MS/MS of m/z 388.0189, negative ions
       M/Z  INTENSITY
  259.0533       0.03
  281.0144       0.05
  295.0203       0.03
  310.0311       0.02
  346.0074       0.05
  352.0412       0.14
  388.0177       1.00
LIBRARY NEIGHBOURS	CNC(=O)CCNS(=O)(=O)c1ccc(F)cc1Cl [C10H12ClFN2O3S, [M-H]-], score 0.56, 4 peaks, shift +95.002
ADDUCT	[M-H]-
FORMULA	C14H16ClN3O4S2
NAME	PIK-93
SMILES	CC(=O)Nc1nc(C)c(-c2ccc(Cl)c(S(=O)(=O)NCCO)c2)s1
INSTRUMENT	Orbitrap ID-X
COLLISION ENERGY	NCE 20
